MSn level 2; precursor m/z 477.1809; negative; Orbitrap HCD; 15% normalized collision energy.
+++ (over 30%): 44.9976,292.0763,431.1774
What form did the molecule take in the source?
[M+HCOO]-
Neutral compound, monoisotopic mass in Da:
432.1831
Which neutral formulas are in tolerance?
C21H28N4O4S (-1.0 ppm), C14H25FN10O3S (+2.6 ppm), C15H33ClN4O6S (+4.1 ppm), C24H27F3N2S (-4.6 ppm); 86 CHNOPSFCl formulas within 5 ppm
Give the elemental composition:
C21H28N4O4S
Which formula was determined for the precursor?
C22H29N4O6S-
Write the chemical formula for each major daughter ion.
431.1774 C21H27N4O4S-; 292.0763 C13H14N3O3S-
Q: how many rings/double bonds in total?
10
Give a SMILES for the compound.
O=S(=O)(c1ccc(-c2nnc(C(=O)NC3CCCCCC3)o2)cc1)N1CCCCC1
Q: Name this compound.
N-CYCLOHEPTYL-5-[4-(PIPERIDINE-1-SULFONYL)PHENYL]-1,3,4-OXADIAZOLE-2-CARBOXAMIDE
